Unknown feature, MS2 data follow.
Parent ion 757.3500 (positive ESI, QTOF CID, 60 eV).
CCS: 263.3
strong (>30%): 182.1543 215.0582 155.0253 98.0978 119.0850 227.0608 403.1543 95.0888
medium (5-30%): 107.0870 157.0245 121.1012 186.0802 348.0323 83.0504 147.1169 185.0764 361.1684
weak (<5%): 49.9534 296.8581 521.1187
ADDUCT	[2M+H]+
FORMULA	C20H27ClN2O3
GROUPS	methoxy; urea; benzene ring; aryl chloride
SMILES	COc1cc(CNC(=O)N2CC3(CCC3)C2C2CCOCC2)ccc1Cl
